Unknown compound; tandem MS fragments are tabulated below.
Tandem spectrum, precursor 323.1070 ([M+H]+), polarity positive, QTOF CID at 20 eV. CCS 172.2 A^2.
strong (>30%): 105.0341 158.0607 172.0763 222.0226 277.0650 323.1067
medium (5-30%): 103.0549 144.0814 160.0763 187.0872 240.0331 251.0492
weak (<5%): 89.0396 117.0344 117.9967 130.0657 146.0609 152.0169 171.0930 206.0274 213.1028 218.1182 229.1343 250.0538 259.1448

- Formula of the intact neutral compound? C15H18N2O4S
- Report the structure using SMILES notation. C1C(OCC)CN1S(=O)(=O)c1nc(C)oc1-c1ccccc1
